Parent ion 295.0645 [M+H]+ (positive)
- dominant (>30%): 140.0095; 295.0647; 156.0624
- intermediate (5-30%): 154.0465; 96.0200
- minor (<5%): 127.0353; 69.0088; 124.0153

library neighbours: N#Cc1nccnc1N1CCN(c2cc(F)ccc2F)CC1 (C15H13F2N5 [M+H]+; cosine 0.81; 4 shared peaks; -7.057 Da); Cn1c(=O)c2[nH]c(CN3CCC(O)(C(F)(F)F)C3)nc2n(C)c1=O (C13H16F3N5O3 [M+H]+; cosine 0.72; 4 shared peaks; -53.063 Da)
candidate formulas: C15H16ClO2P (-1.4 ppm), C12H8F2N4O3 (+2.6 ppm), C7H6F4N8O (-9.7 ppm); 60 CHNOPSFCl formulas within 10 ppm
formula: C12H8F2N4O3
rdbe: 10
smiles: O=C(c1n[nH]cc1[N+](=O)[O-])N1CCc2c(F)cc(F)cc21
instrument: Bruker timsTOF Pro 2
collision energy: stepped 20/40/60 eV
ccs: 158.7
